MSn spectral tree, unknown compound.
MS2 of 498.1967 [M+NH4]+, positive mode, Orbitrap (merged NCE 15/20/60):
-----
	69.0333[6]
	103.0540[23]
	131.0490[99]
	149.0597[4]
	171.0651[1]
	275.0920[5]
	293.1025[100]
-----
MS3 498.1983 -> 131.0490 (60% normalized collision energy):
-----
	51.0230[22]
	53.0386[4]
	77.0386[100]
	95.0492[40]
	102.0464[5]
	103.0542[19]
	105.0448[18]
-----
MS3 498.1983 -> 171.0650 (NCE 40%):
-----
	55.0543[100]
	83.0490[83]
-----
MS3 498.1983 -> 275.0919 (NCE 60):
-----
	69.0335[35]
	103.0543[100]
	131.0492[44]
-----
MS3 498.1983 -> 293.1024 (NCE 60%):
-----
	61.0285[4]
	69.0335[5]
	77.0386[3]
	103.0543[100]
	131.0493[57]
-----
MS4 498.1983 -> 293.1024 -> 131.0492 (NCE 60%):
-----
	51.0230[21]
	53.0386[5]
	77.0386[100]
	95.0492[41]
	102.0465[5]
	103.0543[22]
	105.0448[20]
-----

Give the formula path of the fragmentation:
C23H32NO11+ -(C14H25NO10)-> C9H7O+
C23H32NO11+ -(C15H21NO7)-> C8H11O4+
C23H32NO11+ -(C8H17NO6)-> C15H15O5+
C23H32NO11+ -(C8H15NO5)-> C15H17O6+ -(C6H10O5)-> C9H7O+
Q: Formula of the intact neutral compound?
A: C23H28O11
Q: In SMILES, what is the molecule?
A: COC(=O)C1=CC(O)C(O)C(OC2OC(CO)C(O)C(O)C2OC(=O)C=Cc2ccccc2)C1
